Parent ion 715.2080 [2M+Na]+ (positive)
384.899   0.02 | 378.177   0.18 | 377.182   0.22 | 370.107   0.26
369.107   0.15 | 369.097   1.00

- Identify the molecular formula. C16H18N4O3S
- Instrument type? Bruker timsTOF Pro 2
- CE: 20 eV
- CCS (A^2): 266.6
